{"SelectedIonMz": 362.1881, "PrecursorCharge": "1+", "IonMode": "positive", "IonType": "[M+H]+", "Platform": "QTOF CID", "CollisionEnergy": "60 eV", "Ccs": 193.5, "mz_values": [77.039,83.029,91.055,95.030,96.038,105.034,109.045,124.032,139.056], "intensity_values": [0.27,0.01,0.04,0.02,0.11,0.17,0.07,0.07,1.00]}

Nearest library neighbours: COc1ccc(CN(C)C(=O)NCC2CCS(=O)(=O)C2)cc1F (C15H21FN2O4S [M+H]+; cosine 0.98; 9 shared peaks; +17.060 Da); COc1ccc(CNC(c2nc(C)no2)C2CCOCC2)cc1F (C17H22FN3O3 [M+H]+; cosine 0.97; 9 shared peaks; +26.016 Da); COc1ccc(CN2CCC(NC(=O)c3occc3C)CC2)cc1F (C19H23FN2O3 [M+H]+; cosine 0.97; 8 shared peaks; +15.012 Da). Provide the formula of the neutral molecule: C19H24FN3O3. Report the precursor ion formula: C19H25FN3O3+. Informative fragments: 109.045 = fluorobenzyl, 77.039 = phenyl. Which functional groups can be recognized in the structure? amide; methoxy; tertiary amine; benzene ring; piperazine; aryl fluoride. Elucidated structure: c1(C(=O)N2CCN(Cc3ccc(OC)c(F)c3)CC2)c(CC)noc1C.
